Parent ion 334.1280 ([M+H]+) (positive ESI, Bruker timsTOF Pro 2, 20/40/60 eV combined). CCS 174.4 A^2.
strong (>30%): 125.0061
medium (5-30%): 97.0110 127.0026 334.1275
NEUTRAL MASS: 333.1199
PRECURSOR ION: C18H21FNO2S+
FRAGMENTS: 125.0061 C6H5OS+; 97.0110 C5H5S+
FORMULA: C18H20FNO2S
RDBE: 9
GROUPS: amide; benzene ring; thiophene; aryl fluoride
SMILES: Cc1ccsc1C(=O)NCC1(c2cccc(F)c2)CCOCC1
